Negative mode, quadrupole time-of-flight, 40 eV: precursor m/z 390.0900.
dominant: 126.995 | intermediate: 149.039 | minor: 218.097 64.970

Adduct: [M-H]-
Formula: C15H22ClN3O5S
Smiles: O=S(=O)(N(C)C)N1CCN(CCOc2ccc(C(=O)O)cc2Cl)CC1
